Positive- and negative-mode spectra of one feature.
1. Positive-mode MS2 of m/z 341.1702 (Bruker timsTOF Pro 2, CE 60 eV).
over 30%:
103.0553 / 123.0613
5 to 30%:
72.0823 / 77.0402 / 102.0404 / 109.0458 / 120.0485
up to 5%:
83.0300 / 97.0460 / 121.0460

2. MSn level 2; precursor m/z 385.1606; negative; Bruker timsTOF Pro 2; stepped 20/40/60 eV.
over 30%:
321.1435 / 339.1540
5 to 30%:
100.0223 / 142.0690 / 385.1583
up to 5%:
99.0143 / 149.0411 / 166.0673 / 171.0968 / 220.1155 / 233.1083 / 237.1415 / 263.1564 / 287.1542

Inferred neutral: 340.1629 from 341.1702 as [M+H]+, 340.1624 from 385.1606 as [M+HCOO]-
What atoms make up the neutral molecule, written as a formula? C17H25FN2O2S
Major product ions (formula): from the [M+H]+ precursor, 123.0613 C8H8F+; 120.0485 C4H10NOS+; 109.0458 C7H6F+; 72.0823 C4H10N+
Can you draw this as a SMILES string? CC(C)(CNC(=O)CCc1cccc(F)c1)N1CCS(=O)CC1
What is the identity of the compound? 3-(3-fluorophenyl)-N-[2-methyl-2-(1-oxo-1lambda4-thiomorpholin-4-yl)propyl]propanamide
